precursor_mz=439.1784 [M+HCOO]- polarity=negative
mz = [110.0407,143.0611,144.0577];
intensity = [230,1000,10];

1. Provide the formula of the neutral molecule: C22H23FN4O2
2. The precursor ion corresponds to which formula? C23H24FN4O4-
3. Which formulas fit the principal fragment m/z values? 143.0611 C9H7N2-, 110.0407 C6H5FN-
4. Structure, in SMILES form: O=C(Cc1ccc(F)cn1)NC1CC(Cn2ccnc2-c2ccccc2)CC1O
5. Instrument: Bruker timsTOF Pro 2
6. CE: 60 eV
7. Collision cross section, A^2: 206.3
